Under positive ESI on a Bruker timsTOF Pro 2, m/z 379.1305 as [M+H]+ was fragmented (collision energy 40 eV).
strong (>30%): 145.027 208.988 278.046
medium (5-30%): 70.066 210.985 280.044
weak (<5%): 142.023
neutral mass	378.1225
precursor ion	C16H22F3N2O3S+
fragments	278.046 C11H11F3NO2S+, 208.988 C7H4F3O2S+, 145.027 C7H4F3+, 70.066 C4H8N+
diagnostic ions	70.066 = pyrrolinium (proline/pyrrolidine immonium)
formula	C16H21F3N2O3S
rdbe	6
groups	amide, sulfonamide, benzene ring, pyrrolidine, trifluoromethyl
smiles	CCC(C)NC(=O)C1CCCN1S(=O)(=O)c1ccccc1C(F)(F)F
